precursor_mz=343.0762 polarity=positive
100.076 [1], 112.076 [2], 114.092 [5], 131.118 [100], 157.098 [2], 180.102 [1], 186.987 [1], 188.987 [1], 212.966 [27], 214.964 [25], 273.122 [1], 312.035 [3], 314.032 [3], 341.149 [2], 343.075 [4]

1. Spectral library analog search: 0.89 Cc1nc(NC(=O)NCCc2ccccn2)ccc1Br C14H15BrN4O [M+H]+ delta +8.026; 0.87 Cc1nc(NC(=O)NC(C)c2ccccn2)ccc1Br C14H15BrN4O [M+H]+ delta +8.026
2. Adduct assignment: [M+H]+
3. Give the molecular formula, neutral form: C13H19BrN4O2
4. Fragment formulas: 212.966 C7H6BrN2O+, 131.118 C6H15N2O+, 114.092 C6H12NO+
5. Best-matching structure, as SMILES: CNC(=O)C(C)(C)CNC(=O)Nc1ccc(Br)c(C)n1
6. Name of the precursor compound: 3-{[(5-bromo-6-methylpyridin-2-yl)carbamoyl]amino}-N,2,2-trimethylpropanamide
7. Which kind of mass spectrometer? Bruker timsTOF Pro 2
8. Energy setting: 20 eV
9. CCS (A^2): 171.8
